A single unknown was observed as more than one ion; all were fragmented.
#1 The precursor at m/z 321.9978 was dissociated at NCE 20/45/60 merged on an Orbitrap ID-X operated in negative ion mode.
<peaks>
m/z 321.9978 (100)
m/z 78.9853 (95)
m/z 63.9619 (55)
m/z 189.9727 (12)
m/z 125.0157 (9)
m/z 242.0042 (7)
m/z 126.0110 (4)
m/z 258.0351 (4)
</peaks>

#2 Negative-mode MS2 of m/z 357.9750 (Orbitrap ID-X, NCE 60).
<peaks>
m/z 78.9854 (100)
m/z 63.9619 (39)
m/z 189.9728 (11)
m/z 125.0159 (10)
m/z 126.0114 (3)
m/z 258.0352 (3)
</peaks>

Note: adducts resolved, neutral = 323.0051 from 321.9978 as [M-H]-, 323.0056 from 357.9750 as [M+Cl]-.
Empirical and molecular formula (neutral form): C11H14ClNO4S2. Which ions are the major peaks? from the [M+Cl]- precursor, 258.0352 C11H13ClNO2S-; 189.9728 C6H5ClNO2S-; 78.9854 CH3O2S-; 63.9619 O2S-. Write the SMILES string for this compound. CC1(NS(=O)(=O)c2ccc(Cl)cc2)CCS(=O)(=O)C1.
